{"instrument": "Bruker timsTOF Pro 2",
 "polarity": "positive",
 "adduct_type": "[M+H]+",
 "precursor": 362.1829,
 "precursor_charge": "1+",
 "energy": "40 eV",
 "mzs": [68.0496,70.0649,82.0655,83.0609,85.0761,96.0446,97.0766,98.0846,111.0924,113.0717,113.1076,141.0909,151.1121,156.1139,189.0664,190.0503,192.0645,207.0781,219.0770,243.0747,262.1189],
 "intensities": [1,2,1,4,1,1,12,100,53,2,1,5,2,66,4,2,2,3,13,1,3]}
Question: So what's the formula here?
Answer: C17H23N5O4
Question: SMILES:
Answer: N1(CC(N)=O)CCN(Cc2nc3cc(OC)c(OC)cc3c(=O)[nH]2)CC1
